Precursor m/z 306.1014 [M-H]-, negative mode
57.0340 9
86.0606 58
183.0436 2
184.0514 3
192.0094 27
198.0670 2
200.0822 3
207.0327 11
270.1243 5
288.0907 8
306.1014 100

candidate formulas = C15H18ClN3O2 (-0.3 ppm), C9H19F2NO8 (+2.6 ppm), C10H21ClF3N3S (-3.3 ppm); 19 CHNOPSFCl formulas within 5 ppm
formula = C15H18ClN3O2
rdbe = 8
smiles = COc1ccc2ncc(Cl)c(NCC(C)(C)C(N)=O)c2c1
name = 3-[(3-chloro-6-methoxyquinolin-4-yl)amino]-2,2-dimethylpropanamide
instrument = Orbitrap ID-X, MSn scans merged into one pseudo-MS2
collision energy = NCE 20/30/40/60 merged
